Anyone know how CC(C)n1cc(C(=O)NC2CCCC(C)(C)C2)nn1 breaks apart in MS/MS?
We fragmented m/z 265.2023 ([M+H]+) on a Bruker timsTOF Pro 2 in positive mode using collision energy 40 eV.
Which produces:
intense (>30%) | 85.0402, 96.0196, 138.0667
moderate (5-30%) | 68.0137, 69.0708, 70.0655, 81.0699, 82.0652, 84.0813, 99.0924, 110.0606, 111.1175, 113.0459, 155.0931
faint (<5%) | 93.0699, 127.0877
